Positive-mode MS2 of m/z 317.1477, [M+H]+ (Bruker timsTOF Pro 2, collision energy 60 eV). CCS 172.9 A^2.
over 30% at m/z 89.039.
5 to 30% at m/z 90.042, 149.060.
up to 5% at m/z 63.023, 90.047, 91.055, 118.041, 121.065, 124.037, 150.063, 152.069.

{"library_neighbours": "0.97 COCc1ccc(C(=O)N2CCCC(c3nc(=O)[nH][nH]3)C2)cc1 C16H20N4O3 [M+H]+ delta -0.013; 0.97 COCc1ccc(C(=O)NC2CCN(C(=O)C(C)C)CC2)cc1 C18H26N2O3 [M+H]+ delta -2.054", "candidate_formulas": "C15H19F3N2O2 (+1.8 ppm), C13H16N8O2 (+2.5 ppm), C9H24N4O6S (-3.9 ppm), C8H22FN6O4P (-6.3 ppm), C10H26ClN4O3P (-8.5 ppm); 42 CHNOPSFCl formulas within 10 ppm", "formula": "C15H19F3N2O2", "fragments": "149.060 C9H9O2+; 121.065 C8H9O+; 91.055 C7H7+; 89.039 C7H5+", "diagnostic_ions": "91.055 = benzyl/tropylium", "smiles": "COCc1ccc(C(=O)N2CC(N)CCC2C(F)(F)F)cc1"}
